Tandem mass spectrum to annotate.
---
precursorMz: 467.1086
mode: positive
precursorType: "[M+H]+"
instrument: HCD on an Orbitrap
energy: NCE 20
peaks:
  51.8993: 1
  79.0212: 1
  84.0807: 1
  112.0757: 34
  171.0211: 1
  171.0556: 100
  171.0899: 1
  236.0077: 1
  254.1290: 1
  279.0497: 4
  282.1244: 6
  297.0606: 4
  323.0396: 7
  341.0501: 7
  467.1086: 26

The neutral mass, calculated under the [M+H]+ assumption, is 467.1086 - 1.0073 = 466.1013 Da.
Allowing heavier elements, C23H23BrN4O2 fits at +1.9 ppm (RDBE 14).
Sub-formulas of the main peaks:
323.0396 C14H16BrN2O2+, loss of C9H8N2
297.0606 C13H18BrN2O+, loss of C10H6N2O
282.1244 C16H16N3O2+, loss of C7H8BrN
279.0497 C13H16BrN2+, loss of C10H8N2O2
171.0556 C10H7N2O+, loss of C13H17BrN2O
112.0757 C6H10NO+, loss of C17H14BrN3O
Verdict: N-(4-BROMO-2-METHYLPHENYL)-1-[1-(PYRIDIN-3-YL)-1H-PYRROLE-2-CARBONYL]PIPERIDINE-4-CARBOXAMIDE, formula C23H23BrN4O2, SMILES Cc1cc(Br)ccc1NC(=O)C1CCN(C(=O)c2cccn2-c2cccnc2)CC1.
Which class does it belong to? N-acylpiperidines
